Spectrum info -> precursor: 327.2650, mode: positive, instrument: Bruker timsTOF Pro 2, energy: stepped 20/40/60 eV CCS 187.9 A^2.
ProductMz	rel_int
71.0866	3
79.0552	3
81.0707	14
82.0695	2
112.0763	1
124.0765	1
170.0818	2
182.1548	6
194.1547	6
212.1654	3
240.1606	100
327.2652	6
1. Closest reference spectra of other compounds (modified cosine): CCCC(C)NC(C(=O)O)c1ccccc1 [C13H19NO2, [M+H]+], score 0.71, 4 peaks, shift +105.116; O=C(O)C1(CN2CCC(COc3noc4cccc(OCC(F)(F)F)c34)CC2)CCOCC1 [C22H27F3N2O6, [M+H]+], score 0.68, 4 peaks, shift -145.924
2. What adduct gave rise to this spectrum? [M+H]+
3. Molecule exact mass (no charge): 326.2569
4. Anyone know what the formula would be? C18H34N2O3
5. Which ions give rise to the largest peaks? 240.1606 C13H22NO3+; 194.1547 C12H20NO+; 182.1548 C11H20NO+; 81.0707 C6H9+; 79.0552 C6H7+
6. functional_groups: amide
7. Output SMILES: CC(C)(C)CNC(=O)CC1(C(=O)NCC(C)(C)C)CCOCC1
8. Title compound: N-(2,2-dimethylpropyl)-4-{[(2,2-dimethylpropyl)carbamoyl]methyl}oxane-4-carboxamide
